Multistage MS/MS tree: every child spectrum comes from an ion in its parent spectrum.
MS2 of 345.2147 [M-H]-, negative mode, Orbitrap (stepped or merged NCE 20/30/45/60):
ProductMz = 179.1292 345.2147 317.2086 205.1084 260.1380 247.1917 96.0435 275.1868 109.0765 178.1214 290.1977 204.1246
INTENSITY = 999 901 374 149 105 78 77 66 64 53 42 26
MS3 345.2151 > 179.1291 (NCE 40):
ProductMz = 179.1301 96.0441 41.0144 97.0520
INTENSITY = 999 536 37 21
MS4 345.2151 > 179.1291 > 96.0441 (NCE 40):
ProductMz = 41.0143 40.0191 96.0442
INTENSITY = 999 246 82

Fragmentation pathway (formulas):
C16H25N8O- -(C7H10N4O)-> C9H15N4- -(C6H11)-> C3H4N4-
1. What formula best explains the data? C16H26N8O
2. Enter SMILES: CCC(C)C(C(=O)Nc1n[nH]c(CCC2CCCC2)n1)n1cnnn1
